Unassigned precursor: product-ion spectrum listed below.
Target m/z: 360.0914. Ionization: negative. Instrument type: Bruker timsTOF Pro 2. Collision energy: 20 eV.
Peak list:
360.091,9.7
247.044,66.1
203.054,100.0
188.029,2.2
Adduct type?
[M-H]-
Exact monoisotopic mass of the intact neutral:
361.0984
Peak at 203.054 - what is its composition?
C12H11OS-
Interpret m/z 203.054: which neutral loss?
C6H7NO4
Give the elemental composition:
C18H19NO5S
Ring/double-bond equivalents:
10
List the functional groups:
carboxylic acid, amide, methoxy, benzene ring, morpholine, thiophene
Proposed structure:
COc1ccc(-c2cc(C(=O)N3CCOCC3C(=O)O)sc2C)cc1
Exam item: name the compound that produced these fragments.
4-[4-(4-methoxyphenyl)-5-methylthiophene-2-carbonyl]morpholine-3-carboxylic acid
